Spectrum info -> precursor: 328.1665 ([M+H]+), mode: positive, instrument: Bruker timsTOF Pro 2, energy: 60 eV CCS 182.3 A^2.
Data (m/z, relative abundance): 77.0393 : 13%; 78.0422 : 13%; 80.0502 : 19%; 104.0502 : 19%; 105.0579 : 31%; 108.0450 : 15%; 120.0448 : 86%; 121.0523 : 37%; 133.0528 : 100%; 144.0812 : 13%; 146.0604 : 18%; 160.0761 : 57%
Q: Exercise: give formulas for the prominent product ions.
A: 160.0761 C10H10NO+, 133.0528 C8H7NO+, 120.0448 C7H6NO+
Q: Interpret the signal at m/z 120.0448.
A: C7H6NO+
Q: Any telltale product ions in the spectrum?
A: 77.0393 = phenyl
Q: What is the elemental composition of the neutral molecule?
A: C18H21N3O3
Q: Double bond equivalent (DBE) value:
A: 10
Q: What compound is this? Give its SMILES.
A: COc1ccccc1N1CCC(NC(=O)c2ccn(C)c(=O)c2)C1
Q: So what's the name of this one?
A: N-[1-(2-methoxyphenyl)pyrrolidin-3-yl]-1-methyl-2-oxo-1,2-dihydropyridine-4-carboxamide
